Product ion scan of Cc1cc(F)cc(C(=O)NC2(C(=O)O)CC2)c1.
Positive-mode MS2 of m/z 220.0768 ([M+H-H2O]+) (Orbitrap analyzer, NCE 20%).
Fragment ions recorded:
BEGIN PEAKS
pic 220.077 / 12
pic 192.082 / 100
pic 149.076 / 17
pic 137.039 / 23
END PEAKS
